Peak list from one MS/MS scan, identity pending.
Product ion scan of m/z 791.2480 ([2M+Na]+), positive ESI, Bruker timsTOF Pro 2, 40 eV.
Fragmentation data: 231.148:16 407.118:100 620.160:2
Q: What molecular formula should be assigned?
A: C18H25ClN2O3S
Q: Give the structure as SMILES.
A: O=C(N1CCC(CNC)C1)C1(S(=O)(=O)c2ccc(Cl)cc2)CCCC1
